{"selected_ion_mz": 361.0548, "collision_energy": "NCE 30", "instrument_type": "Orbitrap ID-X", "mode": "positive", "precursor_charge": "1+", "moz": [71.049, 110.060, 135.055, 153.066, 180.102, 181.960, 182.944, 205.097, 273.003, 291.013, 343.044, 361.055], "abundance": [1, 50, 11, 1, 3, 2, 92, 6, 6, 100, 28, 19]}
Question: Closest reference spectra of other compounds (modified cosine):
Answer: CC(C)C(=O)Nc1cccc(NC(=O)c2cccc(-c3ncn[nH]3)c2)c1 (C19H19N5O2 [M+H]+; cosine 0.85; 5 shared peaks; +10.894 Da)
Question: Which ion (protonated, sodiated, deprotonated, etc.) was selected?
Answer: [M+H]+
Question: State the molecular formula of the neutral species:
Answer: C17H17BrN2O2
Question: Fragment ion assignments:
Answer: 343.044 C17H16BrN2O+; 291.013 C13H12BrN2O+; 273.003 C13H10BrN2+; 205.097 C11H13N2O2+; 182.944 C7H4BrO+; 135.055 C7H7N2O+
Question: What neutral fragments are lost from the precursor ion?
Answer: H2O (water) to 343.044
Question: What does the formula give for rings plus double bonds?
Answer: 10
Question: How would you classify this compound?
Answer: Benzene and substituted derivatives / Anilides
Question: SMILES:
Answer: CCCC(=O)Nc1cccc(NC(=O)c2ccccc2Br)c1
